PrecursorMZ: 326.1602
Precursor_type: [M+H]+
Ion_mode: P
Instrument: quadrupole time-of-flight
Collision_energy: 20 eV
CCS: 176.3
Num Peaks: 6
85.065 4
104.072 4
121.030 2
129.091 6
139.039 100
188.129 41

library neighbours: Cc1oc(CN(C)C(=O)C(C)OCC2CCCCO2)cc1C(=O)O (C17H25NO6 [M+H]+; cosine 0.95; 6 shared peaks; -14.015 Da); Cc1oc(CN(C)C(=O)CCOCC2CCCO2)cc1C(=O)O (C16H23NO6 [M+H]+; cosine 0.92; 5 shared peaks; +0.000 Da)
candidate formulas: C16H23NO6 (+1.2 ppm), C11H25Cl2N7 (-5.9 ppm), C15H24N3O3P (-8.0 ppm); 29 CHNOPSFCl formulas within 10 ppm
formula: C16H23NO6
precursor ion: C16H24NO6+
fragments: 188.129 C9H18NO3+; 139.039 C7H7O3+; 129.091 C7H13O2+; 104.072 C4H10NO2+; 85.065 C5H9O+
smiles: Cc1oc(CN(C)C(=O)C(C)OCC2CCCO2)cc1C(=O)O
